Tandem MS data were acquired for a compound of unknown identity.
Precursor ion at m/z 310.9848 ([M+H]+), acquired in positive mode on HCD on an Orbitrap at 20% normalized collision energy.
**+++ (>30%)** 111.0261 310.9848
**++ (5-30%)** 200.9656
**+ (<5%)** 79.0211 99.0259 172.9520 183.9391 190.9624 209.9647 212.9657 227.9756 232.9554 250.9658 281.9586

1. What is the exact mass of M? 309.9775
2. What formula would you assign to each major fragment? 200.9656 C6H6BrN2O+, 183.9391 C6H3BrNO+, 111.0261 C6H7S+
3. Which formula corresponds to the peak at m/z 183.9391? C6H3BrNO+
4. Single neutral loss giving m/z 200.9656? C6H6S
5. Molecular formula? C12H11BrN2OS
6. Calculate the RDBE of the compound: 8
7. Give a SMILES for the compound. O=C(NCCc1cccs1)c1cncc(Br)c1
